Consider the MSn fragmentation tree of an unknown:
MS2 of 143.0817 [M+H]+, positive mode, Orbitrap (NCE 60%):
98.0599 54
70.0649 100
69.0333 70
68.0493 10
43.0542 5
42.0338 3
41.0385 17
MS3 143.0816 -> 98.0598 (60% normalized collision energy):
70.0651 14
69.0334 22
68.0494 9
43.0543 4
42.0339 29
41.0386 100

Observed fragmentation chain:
C6H11N2O2+ -(CH3NO)-> C5H8NO+
Question: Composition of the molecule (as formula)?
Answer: C6H10N2O2
Question: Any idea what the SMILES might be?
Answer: NC(=O)CN1CCCC1=O
Question: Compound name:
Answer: piracetam
